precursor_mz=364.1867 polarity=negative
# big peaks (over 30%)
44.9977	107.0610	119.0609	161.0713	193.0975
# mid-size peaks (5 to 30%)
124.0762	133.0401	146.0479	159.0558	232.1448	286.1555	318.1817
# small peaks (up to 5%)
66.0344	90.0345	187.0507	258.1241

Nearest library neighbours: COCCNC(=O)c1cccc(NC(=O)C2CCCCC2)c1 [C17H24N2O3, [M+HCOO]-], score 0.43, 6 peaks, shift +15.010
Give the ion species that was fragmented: [M+HCOO]-
Formulas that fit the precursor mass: C11H26N7O2P (-0.2 ppm), C10H22FN9O2 (+1.4 ppm), C17H25N3O3 (-3.4 ppm), C13H21N9O (+5.0 ppm); 9 CHNOPSFCl formulas within 5 ppm
Formula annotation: C17H25N3O3
Note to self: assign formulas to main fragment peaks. 161.0713 C9H9N2O-, 119.0609 C7H7N2-, 107.0610 C6H7N2-
Functional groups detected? amide; methoxy; secondary amine; benzene ring; pyrrolidine
Elucidated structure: COC(C)C(=O)Nc1cccc(NC(=O)CCC2CCNC2)c1
Which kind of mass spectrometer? Orbitrap ID-X
Energy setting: NCE 60%
